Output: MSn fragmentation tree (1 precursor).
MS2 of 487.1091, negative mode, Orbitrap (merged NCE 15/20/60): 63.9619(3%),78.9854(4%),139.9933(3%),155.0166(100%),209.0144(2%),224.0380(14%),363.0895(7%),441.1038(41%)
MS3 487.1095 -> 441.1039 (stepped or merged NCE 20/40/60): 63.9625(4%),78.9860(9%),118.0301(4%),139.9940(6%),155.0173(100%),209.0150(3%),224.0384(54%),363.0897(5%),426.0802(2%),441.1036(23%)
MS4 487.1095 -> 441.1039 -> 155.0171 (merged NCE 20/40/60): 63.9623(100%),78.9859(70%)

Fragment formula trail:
C22H20FN4O6S- -(CH2O2)-> C21H18FN4O4S- -(C14H11FN4O2)-> C7H7O2S-
- Adduct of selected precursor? [M+HCOO]-
- Give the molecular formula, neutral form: C21H19FN4O4S
- Structure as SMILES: CC1(c2ccc(S(C)(=O)=O)cc2)NC(=O)N(Cc2ccn(-c3ccccc3F)n2)C1=O
